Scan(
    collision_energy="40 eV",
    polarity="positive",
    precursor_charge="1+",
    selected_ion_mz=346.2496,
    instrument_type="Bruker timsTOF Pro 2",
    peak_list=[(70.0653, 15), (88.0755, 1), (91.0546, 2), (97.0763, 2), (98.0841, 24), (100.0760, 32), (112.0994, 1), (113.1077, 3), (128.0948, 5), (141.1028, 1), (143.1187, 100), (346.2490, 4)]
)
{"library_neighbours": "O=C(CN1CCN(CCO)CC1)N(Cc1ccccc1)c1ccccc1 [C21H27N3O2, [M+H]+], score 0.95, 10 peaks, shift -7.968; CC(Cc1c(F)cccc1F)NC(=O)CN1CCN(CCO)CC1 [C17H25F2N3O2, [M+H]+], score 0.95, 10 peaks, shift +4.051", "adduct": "[M+H]+", "formula": "C20H31N3O2", "fragments": "143.1187 C7H15N2O+; 128.0948 C6H12N2O+; 100.0760 C5H10NO+; 98.0841 C5H10N2+; 70.0653 C4H8N+", "smiles": "O=C(CN1CCN(CCO)CC1)NCC1(c2ccccc2)CCCC1"}
